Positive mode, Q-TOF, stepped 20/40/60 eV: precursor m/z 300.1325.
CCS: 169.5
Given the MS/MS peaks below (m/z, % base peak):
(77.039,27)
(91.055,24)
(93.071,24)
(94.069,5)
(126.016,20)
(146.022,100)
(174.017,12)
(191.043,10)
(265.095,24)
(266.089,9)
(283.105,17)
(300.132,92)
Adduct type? [M+H]+
Anyone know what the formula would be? C14H16F3N3O
What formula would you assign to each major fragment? 283.105 C14H14F3N2O+, 265.095 C14H12F3N2+, 174.017 C7H3F3NO+, 146.022 C6H3F3N+, 77.039 C6H5+
Elucidated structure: NC1CC(NC(=O)c2cc(C(F)(F)F)ccn2)C12CCC2
